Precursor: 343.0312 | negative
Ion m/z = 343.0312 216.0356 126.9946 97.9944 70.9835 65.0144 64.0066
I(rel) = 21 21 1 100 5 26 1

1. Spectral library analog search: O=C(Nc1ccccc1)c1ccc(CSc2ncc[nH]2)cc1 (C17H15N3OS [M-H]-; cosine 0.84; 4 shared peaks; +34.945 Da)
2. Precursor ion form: [M-H]-
3. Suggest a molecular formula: C17H13ClN2O2S
4. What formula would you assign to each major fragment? 216.0356 C11H8N2OS-; 97.9944 C3H2N2S-
5. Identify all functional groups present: amide; benzene ring; thiazole; aryl chloride
6. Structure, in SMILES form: O=C(Nc1nccs1)c1ccc(COc2ccc(Cl)cc2)cc1
7. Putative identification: 4-[(4-chlorophenoxy)methyl]-N-(1,3-thiazol-2-yl)benzamide
8. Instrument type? Orbitrap ID-X, MSn scans merged into one pseudo-MS2
9. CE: merged NCE 20/30/40/45/60
